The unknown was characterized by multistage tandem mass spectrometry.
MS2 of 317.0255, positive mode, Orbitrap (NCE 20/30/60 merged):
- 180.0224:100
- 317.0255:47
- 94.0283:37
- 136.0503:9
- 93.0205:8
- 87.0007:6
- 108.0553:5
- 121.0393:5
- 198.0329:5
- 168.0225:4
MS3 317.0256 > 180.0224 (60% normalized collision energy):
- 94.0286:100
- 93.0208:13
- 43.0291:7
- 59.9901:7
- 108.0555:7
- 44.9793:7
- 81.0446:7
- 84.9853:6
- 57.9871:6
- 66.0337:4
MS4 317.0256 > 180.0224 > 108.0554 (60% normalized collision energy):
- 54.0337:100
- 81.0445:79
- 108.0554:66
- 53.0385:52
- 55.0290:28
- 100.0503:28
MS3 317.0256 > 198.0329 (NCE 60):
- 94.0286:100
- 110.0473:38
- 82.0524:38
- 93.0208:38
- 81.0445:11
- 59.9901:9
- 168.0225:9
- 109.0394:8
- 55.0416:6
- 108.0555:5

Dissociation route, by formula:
C14H10ClN4OS+ -(C7H4ClN)-> C7H6N3OS+ -(C2OS)-> C5H6N3+
Q: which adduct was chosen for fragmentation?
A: [M+H]+
Q: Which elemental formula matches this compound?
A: C14H9ClN4OS
Q: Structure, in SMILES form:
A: Clc1ccccc1C1=Nn2c(nnc2-c2ccco2)SC1
